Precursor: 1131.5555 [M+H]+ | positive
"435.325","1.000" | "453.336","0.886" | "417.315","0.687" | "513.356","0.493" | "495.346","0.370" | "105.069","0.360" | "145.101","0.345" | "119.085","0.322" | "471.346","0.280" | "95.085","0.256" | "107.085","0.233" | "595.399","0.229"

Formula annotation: C55H86O24. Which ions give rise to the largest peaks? 513.356 C32H49O5+, 495.346 C32H47O4+, 471.346 C30H47O4+, 119.085 C9H11+, 105.069 C8H9+. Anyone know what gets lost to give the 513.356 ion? C23H38O19. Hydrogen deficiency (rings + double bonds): 13. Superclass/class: Terpene glycosides. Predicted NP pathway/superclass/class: Terpenoids > Triterpenoids. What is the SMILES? C1(O)CC2(C)C(=CCC3C4(C)CCC(OC5OC(C(=O)O)C(OC6OC(CO)C(O)C(O)C6O)C(O)C5OC5OC(CO)C(O)C(O)C5O)C(C)(CO)C4CCC32C)C2CC(C)(C)C(OC(=O)C(C)=CC)C(O)C12COC(C)=O. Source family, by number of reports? Sapindaceae. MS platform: Orbitrap ID-X. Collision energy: stepped or merged NCE 15/20/60.
